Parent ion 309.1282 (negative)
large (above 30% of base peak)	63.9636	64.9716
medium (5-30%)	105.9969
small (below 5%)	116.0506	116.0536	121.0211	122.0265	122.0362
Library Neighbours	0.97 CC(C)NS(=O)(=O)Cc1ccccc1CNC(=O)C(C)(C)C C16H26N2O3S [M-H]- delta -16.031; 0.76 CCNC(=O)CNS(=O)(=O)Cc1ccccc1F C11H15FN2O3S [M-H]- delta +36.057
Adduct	[M-H]-
Candidate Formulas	C15H22N2O3S (+1.2 ppm), C14H24ClFO4 (+2.5 ppm), C20H19FO2 (-4.6 ppm), C15H25ClF2S (+6.8 ppm), C12H26N2O3S2 (-9.7 ppm); 38 CHNOPSFCl formulas within 10 ppm
Formula	C15H22N2O3S
Fragments	116.0506 C8H6N-; 105.9969 C2H4NO2S-; 64.9716 HO2S-; 63.9636 O2S-
Rdbe	6
Smiles	c1ccc(CS(=O)(=O)NC(C)C)c(CNC(=O)C2CC2)c1
Instrument	Bruker timsTOF Pro 2
Collision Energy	60 eV
Ccs	170.5
